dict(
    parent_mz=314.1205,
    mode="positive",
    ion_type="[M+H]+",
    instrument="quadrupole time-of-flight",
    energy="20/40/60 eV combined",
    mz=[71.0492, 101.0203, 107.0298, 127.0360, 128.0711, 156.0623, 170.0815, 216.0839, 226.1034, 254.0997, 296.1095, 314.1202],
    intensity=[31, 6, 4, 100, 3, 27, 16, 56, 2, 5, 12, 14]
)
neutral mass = 313.1126
precursor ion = C15H18F2NO4+
fragments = 216.0839 C10H12F2NO2+; 170.0815 C8H12NO3+; 156.0623 C8H8F2N+; 127.0360 C7H5F2+; 71.0492 C4H7O+
formula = C15H17F2NO4
rdbe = 7
groups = carboxylic acid, amide, benzene ring, aryl fluoride
smiles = O=C(O)CCN(Cc1cccc(F)c1F)C(=O)C1CCCO1
